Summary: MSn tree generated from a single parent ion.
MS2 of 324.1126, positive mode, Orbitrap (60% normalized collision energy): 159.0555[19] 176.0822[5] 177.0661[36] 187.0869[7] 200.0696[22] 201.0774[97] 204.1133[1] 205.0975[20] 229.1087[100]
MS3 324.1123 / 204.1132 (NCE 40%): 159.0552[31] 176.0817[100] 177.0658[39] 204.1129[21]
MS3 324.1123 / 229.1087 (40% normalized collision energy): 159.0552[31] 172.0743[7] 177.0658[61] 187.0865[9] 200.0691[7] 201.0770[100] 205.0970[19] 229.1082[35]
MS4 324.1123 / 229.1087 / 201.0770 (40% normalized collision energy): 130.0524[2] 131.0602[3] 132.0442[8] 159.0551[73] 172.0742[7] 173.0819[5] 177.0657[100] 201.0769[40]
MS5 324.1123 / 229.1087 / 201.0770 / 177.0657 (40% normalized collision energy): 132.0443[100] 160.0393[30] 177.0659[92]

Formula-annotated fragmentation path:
C13H18N5O3S+, minus C2H4N2O2S gives C11H14N3O+
C13H18N5O3S+, minus CH5NO2S gives C12H13N4O+, minus C2H4 gives C10H9N4O+
Question: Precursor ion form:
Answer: [M+H]+
Question: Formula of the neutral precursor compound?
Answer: C13H17N5O3S
Question: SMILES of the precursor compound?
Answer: CCOc1ccc2nc(NC(N)=NS(C)(=O)=O)nc(C)c2c1
